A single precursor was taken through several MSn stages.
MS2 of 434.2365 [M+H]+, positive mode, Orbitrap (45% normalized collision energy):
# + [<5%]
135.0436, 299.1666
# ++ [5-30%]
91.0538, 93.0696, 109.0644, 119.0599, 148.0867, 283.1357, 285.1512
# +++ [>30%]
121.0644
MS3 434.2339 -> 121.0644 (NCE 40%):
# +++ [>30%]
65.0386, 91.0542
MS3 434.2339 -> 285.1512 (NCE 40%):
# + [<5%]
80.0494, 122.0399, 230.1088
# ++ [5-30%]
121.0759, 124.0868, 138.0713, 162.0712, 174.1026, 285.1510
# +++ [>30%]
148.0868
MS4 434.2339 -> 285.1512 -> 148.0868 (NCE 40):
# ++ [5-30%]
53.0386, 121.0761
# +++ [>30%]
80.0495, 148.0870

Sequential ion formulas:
C25H29FN5O+ -(C17H20FN5)-> C8H9O+
C25H29FN5O+ -(C9H11NO)-> C16H18FN4+ -(C8H8FN)-> C8H10N3+
What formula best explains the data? C25H28FN5O. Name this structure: 1-(2-FLUOROPHENYL)-4-{6-[(2-METHOXYPHENYL)METHYL]-5H,6H,7H,8H-PYRIDO[4,3-D]PYRIMIDIN-2-YL}PIPERAZINE. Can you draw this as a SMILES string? COc1ccccc1CN1CCc2nc(N3CCN(c4ccccc4F)CC3)ncc2C1.
